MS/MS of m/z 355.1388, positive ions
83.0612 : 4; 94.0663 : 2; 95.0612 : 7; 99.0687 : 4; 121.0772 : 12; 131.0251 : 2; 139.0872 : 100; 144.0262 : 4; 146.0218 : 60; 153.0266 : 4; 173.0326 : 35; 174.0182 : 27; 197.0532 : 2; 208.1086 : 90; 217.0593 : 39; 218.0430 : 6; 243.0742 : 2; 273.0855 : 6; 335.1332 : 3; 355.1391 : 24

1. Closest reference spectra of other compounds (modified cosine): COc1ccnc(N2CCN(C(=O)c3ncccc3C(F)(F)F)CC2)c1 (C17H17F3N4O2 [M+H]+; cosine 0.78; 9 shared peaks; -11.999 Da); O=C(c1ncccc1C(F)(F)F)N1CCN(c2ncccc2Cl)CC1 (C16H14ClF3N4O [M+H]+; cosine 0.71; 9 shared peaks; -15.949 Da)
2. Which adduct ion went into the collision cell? [M+H]+
3. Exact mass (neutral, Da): 354.1304
4. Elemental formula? C16H17F3N4O2
5. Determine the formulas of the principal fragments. 208.1086 C10H14N3O2+; 146.0218 C6H3F3N+; 139.0872 C7H11N2O+
6. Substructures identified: amide; pyridine; morpholine; pyrazole; trifluoromethyl
7. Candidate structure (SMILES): c1(C(F)(F)F)cccnc1C(=O)N1CCOC(Cn2cc(C)cn2)C1
8. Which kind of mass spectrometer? Bruker timsTOF Pro 2
9. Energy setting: 40 eV
10. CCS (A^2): 172.5
